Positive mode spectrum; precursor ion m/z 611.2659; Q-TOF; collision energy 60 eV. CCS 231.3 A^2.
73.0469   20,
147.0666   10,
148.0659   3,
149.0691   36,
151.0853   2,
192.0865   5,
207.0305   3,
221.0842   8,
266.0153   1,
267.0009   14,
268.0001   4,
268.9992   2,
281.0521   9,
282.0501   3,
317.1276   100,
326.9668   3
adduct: [2M+Na]+
neutral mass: 294.1380
formula: C15H19FN2O3
fragments: 317.1276 C15H19FN2NaO3+; 149.0691 C6H10N2NaO+
smiles: Cc1ccc(F)cc1OCC(=O)N1CCCC(C(N)=O)C1
